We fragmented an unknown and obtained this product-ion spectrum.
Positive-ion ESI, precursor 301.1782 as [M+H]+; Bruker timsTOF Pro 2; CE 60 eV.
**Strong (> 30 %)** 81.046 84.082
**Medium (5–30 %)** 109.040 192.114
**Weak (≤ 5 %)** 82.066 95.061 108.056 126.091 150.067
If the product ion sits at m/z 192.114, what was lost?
C5H7N3
Elemental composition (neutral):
C15H20N6O
Present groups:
amide; pyrrolidine; pyrazole
Connectivity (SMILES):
O=C(Cc1ccn[nH]1)N1CCCC1Cn1cc(C2CC2)nn1
